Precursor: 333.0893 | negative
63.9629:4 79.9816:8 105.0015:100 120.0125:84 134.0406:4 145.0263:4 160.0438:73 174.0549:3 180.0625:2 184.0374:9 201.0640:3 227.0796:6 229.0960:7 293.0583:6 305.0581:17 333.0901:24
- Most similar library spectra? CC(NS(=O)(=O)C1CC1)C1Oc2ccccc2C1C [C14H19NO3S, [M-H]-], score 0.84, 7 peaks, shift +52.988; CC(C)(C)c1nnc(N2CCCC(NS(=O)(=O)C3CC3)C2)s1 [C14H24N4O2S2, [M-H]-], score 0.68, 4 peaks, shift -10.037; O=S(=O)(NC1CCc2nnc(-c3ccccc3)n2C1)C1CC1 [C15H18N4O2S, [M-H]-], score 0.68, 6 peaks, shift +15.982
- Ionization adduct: [M-H]-
- Formula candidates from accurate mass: C14H17F3N2O2S (+0.9 ppm), C11H24ClO7P (+5.3 ppm), C11H21F3N2O2S2 (-9.2 ppm); 91 CHNOPSFCl formulas within 10 ppm
- Which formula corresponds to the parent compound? C14H17F3N2O2S
- Top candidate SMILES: O=S(=O)(NC1CCN(c2ccccc2C(F)(F)F)C1)C1CC1
- Instrument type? Bruker timsTOF Pro 2
- Collision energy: 40 eV
- Collision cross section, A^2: 172.2
